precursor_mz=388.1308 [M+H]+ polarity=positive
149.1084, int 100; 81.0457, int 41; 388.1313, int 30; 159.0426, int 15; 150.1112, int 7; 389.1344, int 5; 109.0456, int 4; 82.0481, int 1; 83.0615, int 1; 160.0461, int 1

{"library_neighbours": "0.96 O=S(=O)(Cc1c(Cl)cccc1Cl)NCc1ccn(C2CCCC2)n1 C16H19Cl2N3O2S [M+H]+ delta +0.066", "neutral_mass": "387.1228", "formula": "C17H20F3N3O2S", "precursor_ion": "C17H21F3N3O2S+", "fragments": "159.0426 C8H6F3+", "smiles": "O=S(=O)(Cc1ccccc1C(F)(F)F)NCc1ccn(C2CCCC2)n1", "name": "N-[(1-cyclopentyl-1H-pyrazol-3-yl)methyl]-1-[2-(trifluoromethyl)phenyl]methanesulfonamide", "instrument": "Bruker timsTOF Pro 2", "collision_energy": "20/40/60 eV combined", "ccs": "183.5"}
